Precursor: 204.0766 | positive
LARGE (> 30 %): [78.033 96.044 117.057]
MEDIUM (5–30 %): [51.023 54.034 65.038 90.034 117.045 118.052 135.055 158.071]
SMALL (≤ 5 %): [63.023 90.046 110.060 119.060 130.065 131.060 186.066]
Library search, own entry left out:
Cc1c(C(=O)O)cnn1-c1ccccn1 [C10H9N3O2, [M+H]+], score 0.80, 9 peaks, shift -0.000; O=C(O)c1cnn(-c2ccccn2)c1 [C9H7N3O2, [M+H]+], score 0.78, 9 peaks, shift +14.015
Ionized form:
[M+H]+
What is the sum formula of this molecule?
C10H9N3O2
What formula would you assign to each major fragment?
158.071 C9H8N3+, 78.033 C5H4N+
NEUTRAL_LOSSES:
CH2O2 (formic acid (or H2O + CO)) to 158.071
Ring/double-bond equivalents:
8
Structure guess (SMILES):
Cc1cc(C(=O)O)nn1-c1ccccn1
Instrument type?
Orbitrap ID-X
Collision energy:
NCE 60
